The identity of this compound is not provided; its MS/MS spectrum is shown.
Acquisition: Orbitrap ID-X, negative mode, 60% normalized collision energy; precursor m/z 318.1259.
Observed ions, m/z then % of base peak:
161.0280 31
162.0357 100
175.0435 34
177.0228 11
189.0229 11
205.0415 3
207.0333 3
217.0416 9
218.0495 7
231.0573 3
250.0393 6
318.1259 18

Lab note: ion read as [M-H]-, so M = 318.1259 + 1.0073 = 319.1332 Da.
Of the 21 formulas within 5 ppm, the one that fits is C16H18FN3O3 (-0.1 ppm, RDBE 9).
MS2 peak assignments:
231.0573 C12H8FN2O2-, loss of morpholine (C4H9NO)
218.0495 C11H7FN2O2-, loss of C5H10NO
217.0416 C11H6FN2O2-, loss of C5H11NO
205.0415 C10H6FN2O2-, loss of C6H11NO
189.0229 C10H4FNO2-, loss of C6H13N2O
162.0357 C9H5FNO-, loss of C7H12N2O2
161.0280 C9H4FNO-, loss of C7H13N2O2
Fragmentation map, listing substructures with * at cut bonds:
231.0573 *CCNC(=O)c1c[nH]c2c(F)cccc2c1=O
218.0495 *CNC(=O)c1c[nH]c2c(F)cccc2c1=O
217.0416 *CNC(=O)c1c[nH]c2c(F)cccc2c1=O
205.0415 *NC(=O)c1c[nH]c2c(F)cccc2c1=O
Note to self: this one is O=C(NCCN1CCOCC1)c1c[nH]c2c(F)cccc2c1=O, C16H18FN3O3.
